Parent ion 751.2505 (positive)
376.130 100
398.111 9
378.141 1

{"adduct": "[2M+H]+", "neutral_mass": "375.1219", "formula": "C21H17N3O4", "rdbe": "15", "instrument": "Bruker timsTOF Pro 2", "collision_energy": "20 eV", "ccs": "264.4"}
